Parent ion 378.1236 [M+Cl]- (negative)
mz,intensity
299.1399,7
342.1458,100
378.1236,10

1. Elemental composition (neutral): C18H21N3O4
2. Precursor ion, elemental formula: C18H21ClN3O4-
3. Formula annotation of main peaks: 342.1458 C18H20N3O4-
4. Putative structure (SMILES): O=C(NCc1cn(CCO)c(=O)[nH]c1=O)c1ccc2c(c1)CCCC2
5. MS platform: Orbitrap ID-X
6. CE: 15% (normalized)
